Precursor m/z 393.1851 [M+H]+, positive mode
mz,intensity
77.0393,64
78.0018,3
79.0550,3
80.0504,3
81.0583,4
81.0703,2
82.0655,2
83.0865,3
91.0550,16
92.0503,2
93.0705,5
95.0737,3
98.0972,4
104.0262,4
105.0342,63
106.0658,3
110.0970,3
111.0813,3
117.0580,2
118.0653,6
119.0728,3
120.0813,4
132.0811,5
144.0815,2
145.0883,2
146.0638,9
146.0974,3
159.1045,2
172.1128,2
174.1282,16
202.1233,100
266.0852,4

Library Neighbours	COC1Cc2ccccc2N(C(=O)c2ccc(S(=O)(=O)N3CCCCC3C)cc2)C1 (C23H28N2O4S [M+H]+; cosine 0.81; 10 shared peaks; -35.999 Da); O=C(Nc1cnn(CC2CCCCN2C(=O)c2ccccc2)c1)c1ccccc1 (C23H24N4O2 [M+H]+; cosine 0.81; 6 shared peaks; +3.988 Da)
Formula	C20H28N2O4S
Precursor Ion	C20H29N2O4S+
Fragments	202.1233 C13H16NO+; 174.1282 C12H16N+; 146.0638 C6H12NOS+; 118.0653 C8H8N+; 105.0342 C7H5O+; 93.0705 C7H9+; 91.0550 C7H7+; 77.0393 C6H5+
Smiles	O=C(NC1CCOC1C1CC1)c1ccc(S(=O)(=O)N2CCCCCC2)cc1
Name	4-(azepane-1-sulfonyl)-N-(2-cyclopropyloxolan-3-yl)benzamide
Instrument	Bruker timsTOF Pro 2
Collision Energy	60 eV
Ccs	204.7
